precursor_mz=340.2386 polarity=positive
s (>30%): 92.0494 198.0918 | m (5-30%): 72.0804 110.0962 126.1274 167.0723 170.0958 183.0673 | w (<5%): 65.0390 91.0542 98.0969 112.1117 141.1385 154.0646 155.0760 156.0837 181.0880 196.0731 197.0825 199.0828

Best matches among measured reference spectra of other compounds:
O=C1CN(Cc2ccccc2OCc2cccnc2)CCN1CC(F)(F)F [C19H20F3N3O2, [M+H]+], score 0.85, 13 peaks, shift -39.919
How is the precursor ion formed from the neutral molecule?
[M+H]+
Possible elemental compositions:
C21H29N3O (+0.8 ppm), C18H30FN3O2 (-2.6 ppm), C16H35FNO3P (-7.5 ppm); 18 CHNOPSFCl formulas within 10 ppm
Neutral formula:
C21H29N3O
Annotated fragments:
198.0918 C13H12NO+, 126.1274 C8H16N+, 92.0494 C6H6N+
Functional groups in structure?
secondary amine; tertiary amine; benzene ring; pyridine; piperidine
Proposed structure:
CCN1CCCC(CNCc2ccccc2OCc2cccnc2)C1
MS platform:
Bruker timsTOF Pro 2
Collision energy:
40 eV
Collision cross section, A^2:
177.5
